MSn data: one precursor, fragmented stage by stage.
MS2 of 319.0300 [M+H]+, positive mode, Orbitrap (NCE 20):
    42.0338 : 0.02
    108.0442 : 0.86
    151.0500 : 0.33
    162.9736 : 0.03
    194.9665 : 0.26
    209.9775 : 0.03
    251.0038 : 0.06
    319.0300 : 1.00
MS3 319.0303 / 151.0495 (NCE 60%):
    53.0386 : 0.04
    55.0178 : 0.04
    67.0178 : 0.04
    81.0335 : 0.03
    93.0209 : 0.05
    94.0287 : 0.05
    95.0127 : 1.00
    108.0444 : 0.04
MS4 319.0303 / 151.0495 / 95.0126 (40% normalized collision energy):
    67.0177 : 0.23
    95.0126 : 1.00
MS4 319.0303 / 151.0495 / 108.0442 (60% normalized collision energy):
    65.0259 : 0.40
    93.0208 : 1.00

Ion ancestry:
C15H12ClN2O2S+, minus C8H5ClS gives C7H7N2O2+, minus C2H4N2 gives C5H3O2+
C15H12ClN2O2S+, minus C8H5ClS gives C7H7N2O2+, minus CHNO gives C6H6NO+
- Best-fit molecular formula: C15H11ClN2O2S
- Putative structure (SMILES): C(=O)(NN=C(C)c1ccco1)c1sc2ccccc2c1Cl
